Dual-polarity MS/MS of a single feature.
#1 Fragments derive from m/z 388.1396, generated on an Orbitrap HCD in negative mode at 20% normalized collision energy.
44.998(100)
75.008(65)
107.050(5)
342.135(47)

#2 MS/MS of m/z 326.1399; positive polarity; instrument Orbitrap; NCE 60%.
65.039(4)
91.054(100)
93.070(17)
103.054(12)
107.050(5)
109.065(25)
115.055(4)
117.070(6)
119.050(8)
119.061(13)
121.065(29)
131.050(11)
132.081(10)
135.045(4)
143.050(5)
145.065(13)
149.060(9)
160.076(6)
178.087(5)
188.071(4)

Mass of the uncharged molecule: 343.1414 from 388.1396 as [M+HCOO]-; 343.1432 from 326.1399 as [M+H-H2O]+.
Suggest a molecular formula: C19H21NO5. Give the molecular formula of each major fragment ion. from the [M+H-H2O]+ precursor, 145.065 C10H9O+, 121.065 C8H9O+, 109.065 C7H9O+, 93.070 C7H9+, 91.054 C7H7+. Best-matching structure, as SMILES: Cc1ccccc1OCC(=O)NCC(C)(O)c1ccc2c(c1)OCO2.
